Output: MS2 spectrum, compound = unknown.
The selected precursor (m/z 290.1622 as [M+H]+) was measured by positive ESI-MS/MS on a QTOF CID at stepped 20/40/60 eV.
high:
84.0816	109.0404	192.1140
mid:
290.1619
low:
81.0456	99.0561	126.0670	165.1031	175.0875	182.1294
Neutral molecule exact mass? 289.1539
Label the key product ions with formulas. 192.1140 C10H14N3O+, 182.1294 C9H16N3O+, 175.0875 C10H11N2O+, 165.1031 C9H13N2O+, 126.0670 C5H8N3O+, 109.0404 C5H5N2O+, 99.0561 C4H7N2O+, 84.0816 C5H10N+
Any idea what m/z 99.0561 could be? C4H7N2O+
What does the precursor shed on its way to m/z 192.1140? C4H6N2O
What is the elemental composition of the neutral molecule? C14H19N5O2
Substructure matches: amide, pyrazole
Inferred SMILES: C1(Oc2cnn(C)c2)CCCC1NC(=O)c1n[nH]cc1C
Any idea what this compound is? 4-methyl-N-[(1S,2R)-2-[(1-methyl-1H-pyrazol-4-yl)oxy]cyclopentyl]-1H-pyrazole-3-carboxamide
